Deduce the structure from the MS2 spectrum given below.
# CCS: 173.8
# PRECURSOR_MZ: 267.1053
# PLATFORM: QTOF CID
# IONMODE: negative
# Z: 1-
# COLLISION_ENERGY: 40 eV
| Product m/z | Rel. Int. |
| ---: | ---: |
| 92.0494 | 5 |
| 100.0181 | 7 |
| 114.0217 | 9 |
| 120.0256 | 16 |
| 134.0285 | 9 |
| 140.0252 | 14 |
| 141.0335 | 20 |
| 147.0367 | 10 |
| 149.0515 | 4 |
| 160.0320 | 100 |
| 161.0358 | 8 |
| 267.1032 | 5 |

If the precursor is [M-H]-, then M = 267.1053 + 1.0073 = 268.1126 Da.
Note: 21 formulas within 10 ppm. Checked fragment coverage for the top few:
C15H13FN4 +0.6 ppm, 96%
C8H21N4O2PS +1.1 ppm, 86%
C7H17FN6O2S +3.0 ppm, 79%
C12H14F2N4O -3.7 ppm, 89%
Best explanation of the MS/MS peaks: C15H13FN4 (+0.6 ppm, RDBE 11).
The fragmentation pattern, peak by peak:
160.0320 C8H3FN3-, loss of C7H9N
147.0367 C8H4FN2-, loss of C7H8N2
141.0335 C8H3N3-, loss of C7H9FN
140.0252 C8H2N3-, loss of C7H10FN
92.0494 C6H6N-, loss of C9H6FN3
Here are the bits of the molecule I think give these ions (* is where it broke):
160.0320 *Nc1ncnc2c(F)cccc12
147.0367 *c1ncnc2c(F)cccc12
141.0335 *Nc1ncnc2c(*)cccc12
140.0252 *Nc1ncnc2c(*)cccc12
The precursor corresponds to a C15H13FN4 species with structure Cc1cncc(CNc2ncnc3c(F)cccc23)c1.
